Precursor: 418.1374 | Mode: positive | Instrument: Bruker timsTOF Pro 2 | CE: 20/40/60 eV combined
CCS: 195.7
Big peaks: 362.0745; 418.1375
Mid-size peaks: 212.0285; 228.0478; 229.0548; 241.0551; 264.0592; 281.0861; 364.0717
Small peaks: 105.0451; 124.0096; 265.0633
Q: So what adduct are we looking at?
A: [M+H]+
Q: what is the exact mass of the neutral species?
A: 417.1293
Q: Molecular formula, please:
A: C19H23N5O2S2
Q: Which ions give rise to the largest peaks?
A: 362.0745 C15H16N5O2S2+, 229.0548 C11H9N4S+, 212.0285 C11H6N3S+
Q: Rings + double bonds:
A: 11
Q: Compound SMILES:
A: CC(C)(C)NS(=O)(=O)C1(CNc2nc(-c3ccccn3)nc3sccc23)CC1
